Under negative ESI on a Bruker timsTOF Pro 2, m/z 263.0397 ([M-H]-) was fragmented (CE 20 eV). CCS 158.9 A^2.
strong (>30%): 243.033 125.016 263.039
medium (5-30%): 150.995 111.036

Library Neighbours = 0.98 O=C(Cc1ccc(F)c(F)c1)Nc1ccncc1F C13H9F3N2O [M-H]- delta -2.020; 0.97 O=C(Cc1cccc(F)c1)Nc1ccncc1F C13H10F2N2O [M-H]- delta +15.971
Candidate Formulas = C14H8N4S (0.0 ppm), C13H10ClFN2O (+1.5 ppm), C5H14ClFN4O3S (+4.0 ppm), C12H15Cl2FO (-5.4 ppm), C16H9ClN2 (+5.9 ppm); 37 CHNOPSFCl formulas within 10 ppm
Formula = C13H10ClFN2O
Fragments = 243.033 C13H8ClN2O-, 150.995 C8H4ClO-, 125.016 C7H6Cl-, 111.036 C5H4FN2-
Groups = amide, benzene ring, pyridine, aryl fluoride, aryl chloride
Smiles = O=C(Cc1ccc(Cl)cc1)Nc1ccncc1F
